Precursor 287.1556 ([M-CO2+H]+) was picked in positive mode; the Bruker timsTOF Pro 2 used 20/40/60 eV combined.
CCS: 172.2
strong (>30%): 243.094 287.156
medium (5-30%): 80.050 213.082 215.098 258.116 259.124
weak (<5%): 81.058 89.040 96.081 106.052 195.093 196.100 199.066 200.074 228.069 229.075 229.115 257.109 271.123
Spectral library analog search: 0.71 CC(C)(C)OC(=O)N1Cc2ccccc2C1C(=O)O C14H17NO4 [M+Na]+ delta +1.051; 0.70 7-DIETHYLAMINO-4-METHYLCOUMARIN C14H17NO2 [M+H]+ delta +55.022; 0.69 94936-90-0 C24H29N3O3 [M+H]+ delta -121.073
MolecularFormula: C18H19FN2O3
Determine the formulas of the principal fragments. 259.124 C15H16FN2O+, 258.116 C15H15FN2O+, 243.094 C14H12FN2O+
Deduced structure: CCOc1ccc(C=Cc2ncc(C(=O)O)c(C(C)C)n2)cc1F
What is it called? 2-[2-(4-ethoxy-3-fluorophenyl)ethenyl]-4-(propan-2-yl)pyrimidine-5-carboxylic acid
